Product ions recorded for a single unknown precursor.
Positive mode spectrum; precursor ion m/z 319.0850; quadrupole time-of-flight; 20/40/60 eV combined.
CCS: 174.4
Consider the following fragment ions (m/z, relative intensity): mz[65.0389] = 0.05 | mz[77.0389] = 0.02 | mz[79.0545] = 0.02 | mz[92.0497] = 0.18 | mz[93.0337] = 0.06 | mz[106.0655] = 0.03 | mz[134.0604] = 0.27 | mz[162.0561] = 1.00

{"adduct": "[M+H]+", "formula": "C16H15ClN2O3", "smiles": "COc1ccc(Cl)cc1NC(=O)c1cccc(NC(C)=O)c1", "name": "N-(5-chloro-2-methoxyphenyl)-3-acetamidobenzamide"}
